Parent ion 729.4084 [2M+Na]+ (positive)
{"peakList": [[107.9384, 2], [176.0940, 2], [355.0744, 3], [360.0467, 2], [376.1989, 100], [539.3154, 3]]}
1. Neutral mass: 353.2103
2. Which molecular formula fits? C21H27N3O2
3. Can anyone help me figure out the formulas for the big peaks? 376.1989 C21H27N3NaO2+
4. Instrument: Bruker timsTOF Pro 2
5. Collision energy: stepped 20/40/60 eV
6. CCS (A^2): 281.9
